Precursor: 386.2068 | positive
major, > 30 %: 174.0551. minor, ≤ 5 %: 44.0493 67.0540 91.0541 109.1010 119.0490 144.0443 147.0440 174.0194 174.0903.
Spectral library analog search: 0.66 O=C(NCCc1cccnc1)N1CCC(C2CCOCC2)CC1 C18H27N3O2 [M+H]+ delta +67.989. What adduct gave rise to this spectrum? [M+H]+. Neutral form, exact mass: 385.2002. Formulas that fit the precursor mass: C17H31F3NO3P (+0.4 ppm), C21H27N3O4 (-1.6 ppm), C16H27F4N3O3 (+1.7 ppm), C14H33ClN5O3P (-3.7 ppm), C14H24F5N7 (-4.7 ppm); 29 CHNOPSFCl formulas within 5 ppm. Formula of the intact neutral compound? C21H27N3O4. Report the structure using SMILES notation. Cc1ccc2c(c1)C(=O)N(CC(=O)N(CCC1CCCCC1)CC(N)=O)C2=O. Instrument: Orbitrap ID-X. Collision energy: 60% (normalized).
